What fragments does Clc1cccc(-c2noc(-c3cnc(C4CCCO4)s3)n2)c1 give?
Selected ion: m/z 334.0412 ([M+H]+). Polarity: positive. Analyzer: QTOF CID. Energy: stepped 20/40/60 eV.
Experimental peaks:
x=334.0411 y=100 "C15H13ClN3O2S+"
x=316.0310 y=45 "C15H11ClN3OS+"
x=136.0224 y=16 "C7H6NS+"
x=137.0296 y=14 "C7H7NS+"
x=304.0309 y=9 "C14H11ClN3OS+"
x=111.0008 y=8
x=179.0017 y=8 "C8H4ClN2O+"
x=263.9999 y=7 "C11H7ClN3OS+"
Collision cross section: 182.0
